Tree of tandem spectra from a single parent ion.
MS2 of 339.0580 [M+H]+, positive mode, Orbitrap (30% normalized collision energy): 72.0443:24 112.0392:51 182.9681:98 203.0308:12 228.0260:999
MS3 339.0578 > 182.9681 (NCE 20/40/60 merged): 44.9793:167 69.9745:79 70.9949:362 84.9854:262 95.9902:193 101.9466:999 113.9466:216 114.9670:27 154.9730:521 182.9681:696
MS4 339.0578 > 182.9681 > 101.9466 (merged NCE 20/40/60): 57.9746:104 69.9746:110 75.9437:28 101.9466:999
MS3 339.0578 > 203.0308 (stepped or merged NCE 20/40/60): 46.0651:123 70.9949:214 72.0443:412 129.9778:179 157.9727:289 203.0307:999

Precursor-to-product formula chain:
C13H15N4O3S2+ -(C7H12N2O2)-> C6H3N2OS2+
Which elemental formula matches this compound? C13H14N4O3S2. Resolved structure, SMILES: Cc1nc(NC(=S)NC(=O)c2ccco2)sc1C(=O)N(C)C.
